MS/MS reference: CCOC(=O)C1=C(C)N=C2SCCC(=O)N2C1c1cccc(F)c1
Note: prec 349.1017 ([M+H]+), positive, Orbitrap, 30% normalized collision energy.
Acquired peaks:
295.0912[100]|55.0178[72]|349.1013[55]|191.0501[49]|173.0397[37]|303.0599[37]|131.0273[32]|249.0492[28]|219.0816[20]|157.0065[11]|190.0662[10]|215.0616[10]
